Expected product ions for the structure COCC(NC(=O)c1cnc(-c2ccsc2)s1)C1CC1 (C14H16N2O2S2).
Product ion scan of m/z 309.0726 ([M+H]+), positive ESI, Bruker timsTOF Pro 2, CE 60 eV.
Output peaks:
# high, 30-100%
167.994 [C7H6NS2+]
# mid, 5-30%
110.007,123.015,124.022,126.968,136.022,165.978 [C7H4NS2+]
# low, 0-5%
97.011,135.014,211.000 [C8H7N2OS2+]
CCS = 177.3
